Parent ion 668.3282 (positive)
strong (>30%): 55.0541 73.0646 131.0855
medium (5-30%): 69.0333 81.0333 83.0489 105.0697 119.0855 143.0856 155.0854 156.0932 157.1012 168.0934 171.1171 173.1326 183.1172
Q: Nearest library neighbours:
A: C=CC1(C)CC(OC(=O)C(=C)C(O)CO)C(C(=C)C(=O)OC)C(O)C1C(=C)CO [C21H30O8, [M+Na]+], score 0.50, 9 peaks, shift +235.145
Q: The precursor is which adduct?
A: [M+NH4]+
Q: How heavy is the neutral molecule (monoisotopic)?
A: 650.2938
Q: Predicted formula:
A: C33H46O13
Q: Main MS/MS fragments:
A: 143.0856 C11H11+, 131.0855 C10H11+, 83.0489 C5H7O+, 73.0646 C4H9O+, 55.0541 C4H7+
Q: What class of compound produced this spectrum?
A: Organic acids and derivatives > Carboxylic acids and derivatives > Pentacarboxylic acids and derivatives
Q: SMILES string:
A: CCC(C)(OC(C)=O)C(=O)OC1C(OC(C)=O)CC2C(C)(C3CC4C=COC4O3)C(C)CC(OC(C)=O)C2(COC(C)=O)C12CO2
Q: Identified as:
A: Clerodendrin b acetate
Q: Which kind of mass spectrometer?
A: Orbitrap ID-X
Q: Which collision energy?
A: NCE 60%
